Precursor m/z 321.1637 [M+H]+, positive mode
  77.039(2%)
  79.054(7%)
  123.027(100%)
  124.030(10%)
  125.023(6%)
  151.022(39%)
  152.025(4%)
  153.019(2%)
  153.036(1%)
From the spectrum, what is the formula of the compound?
C17H24N2O2S
Elemental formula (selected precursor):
C17H25N2O2S+
MS2 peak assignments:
151.022 C8H7OS+, 123.027 C7H7S+
2D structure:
CC(C)C(=O)NC1CCN(C(=O)c2sccc2C2CC2)CC1
Which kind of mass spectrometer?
Bruker timsTOF Pro 2
Collision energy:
40 eV
Collision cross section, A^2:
175.9
